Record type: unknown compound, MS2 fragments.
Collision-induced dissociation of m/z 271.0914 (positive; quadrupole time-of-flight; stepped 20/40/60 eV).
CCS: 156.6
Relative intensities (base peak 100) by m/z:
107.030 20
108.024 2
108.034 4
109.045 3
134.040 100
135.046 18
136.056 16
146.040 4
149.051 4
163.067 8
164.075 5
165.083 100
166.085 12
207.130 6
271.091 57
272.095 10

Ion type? [M+H]+. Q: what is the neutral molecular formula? C12H15FN2O2S. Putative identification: N-[(2-cyano-4-fluorophenyl)methyl]-N-methylpropane-1-sulfonamide. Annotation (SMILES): CCCS(=O)(=O)N(C)Cc1ccc(F)cc1C#N.
